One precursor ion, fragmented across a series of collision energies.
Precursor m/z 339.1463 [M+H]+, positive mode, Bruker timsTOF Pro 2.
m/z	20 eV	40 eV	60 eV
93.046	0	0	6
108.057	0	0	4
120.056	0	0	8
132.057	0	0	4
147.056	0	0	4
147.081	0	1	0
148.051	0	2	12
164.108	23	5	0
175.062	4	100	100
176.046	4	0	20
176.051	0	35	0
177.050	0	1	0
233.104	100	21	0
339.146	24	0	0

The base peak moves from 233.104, C11H13N4O2+, at the lowest energy to 175.062, C8H7N4O+, at the highest.
Assigned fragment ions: 233.104 C11H13N4O2+, 176.046 C8H6N3O2+, 175.062 C8H7N4O+, 164.108 C10H14NO+, 148.051 C7H6N3O+
Formula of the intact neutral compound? C18H18N4O3
2D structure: CC1COc2ccccc2CN1C(=O)c1cnc2c(cnn2C)c1O
